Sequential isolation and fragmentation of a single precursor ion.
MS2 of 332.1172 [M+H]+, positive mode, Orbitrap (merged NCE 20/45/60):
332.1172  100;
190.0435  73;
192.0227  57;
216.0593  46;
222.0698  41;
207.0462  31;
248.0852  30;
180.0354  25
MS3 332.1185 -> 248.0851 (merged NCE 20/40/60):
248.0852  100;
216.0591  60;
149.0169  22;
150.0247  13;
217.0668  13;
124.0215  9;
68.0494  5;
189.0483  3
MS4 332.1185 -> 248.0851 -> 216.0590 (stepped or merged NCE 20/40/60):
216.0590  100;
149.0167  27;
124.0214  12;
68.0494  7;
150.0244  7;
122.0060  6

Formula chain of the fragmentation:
C15H18N5O2S+ -(C3H4N2O)-> C12H14N3OS+ -(CH4O)-> C11H10N3S+
1. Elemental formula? C15H17N5O2S
2. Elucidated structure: COC1CC(c2nnc(C)o2)N(c2ncnc3sc(C)cc23)C1
